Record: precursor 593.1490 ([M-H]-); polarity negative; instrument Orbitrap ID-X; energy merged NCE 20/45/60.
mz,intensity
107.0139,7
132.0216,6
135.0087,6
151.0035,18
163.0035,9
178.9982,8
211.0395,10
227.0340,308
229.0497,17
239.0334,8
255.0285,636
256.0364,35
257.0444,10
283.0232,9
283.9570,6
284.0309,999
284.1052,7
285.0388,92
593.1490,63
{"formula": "C27H30O15", "class": "Flavonoids / Flavonoid glycosides", "smiles": "CC1OC(OC2C(Oc3cc(O)c4c(=O)c(O)c(-c5ccc(O)cc5)oc4c3)OC(CO)C(O)C2O)C(O)C(O)C1O", "name": "kaempferol-7-O-hexosyl(1-2)deoxyhexoside", "reported_from": "Camellia sinensis"}
